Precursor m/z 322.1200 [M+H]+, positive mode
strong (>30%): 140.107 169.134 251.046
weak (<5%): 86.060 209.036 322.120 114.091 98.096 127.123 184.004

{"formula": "C13H18F3N3OS", "fragments": "251.046 C9H10F3N2OS+, 209.036 C7H8F3N2S+, 169.134 C9H17N2O+, 140.107 C8H14NO+, 86.060 C4H8NO+", "rdbe": "5", "smiles": "CC(=O)N1CCN(Cc2ncc(C(F)(F)F)s2)C(C)(C)C1", "instrument": "Orbitrap ID-X", "collision_energy": "NCE 30%"}
